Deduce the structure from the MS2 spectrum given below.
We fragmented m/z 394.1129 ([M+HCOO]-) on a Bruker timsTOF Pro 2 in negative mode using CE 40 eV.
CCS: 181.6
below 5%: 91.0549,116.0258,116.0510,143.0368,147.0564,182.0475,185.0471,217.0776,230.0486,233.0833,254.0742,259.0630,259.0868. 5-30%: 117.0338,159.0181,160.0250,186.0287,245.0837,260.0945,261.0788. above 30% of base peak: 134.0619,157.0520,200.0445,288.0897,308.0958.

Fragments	308.0958 C16H11FN5O-, 261.0788 C15H9N4O-, 260.0945 C15H10N5-, 245.0837 C15H9N4-, 200.0445 C8H5F3N3-
Formula	C16H14F3N5O
Smiles	NC(=O)C(NCc1nnc2ccc(C(F)(F)F)cn12)c1ccccc1
